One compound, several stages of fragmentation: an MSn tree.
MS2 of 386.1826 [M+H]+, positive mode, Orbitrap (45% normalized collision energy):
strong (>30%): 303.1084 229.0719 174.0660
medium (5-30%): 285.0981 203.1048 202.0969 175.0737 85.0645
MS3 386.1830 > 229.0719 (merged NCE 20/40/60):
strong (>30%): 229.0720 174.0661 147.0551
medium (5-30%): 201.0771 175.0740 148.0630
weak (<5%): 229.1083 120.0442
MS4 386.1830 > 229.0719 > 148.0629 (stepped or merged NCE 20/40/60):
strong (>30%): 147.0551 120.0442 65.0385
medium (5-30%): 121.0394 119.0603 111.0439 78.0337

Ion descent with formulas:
C19H24N5O4+ -(C8H15NO2)-> C11H9N4O2+
What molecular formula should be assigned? C19H23N5O4
Canonical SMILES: CCOc1ccc(N2CCn3c2nnc(C(=O)NCC2CCCO2)c3=O)cc1
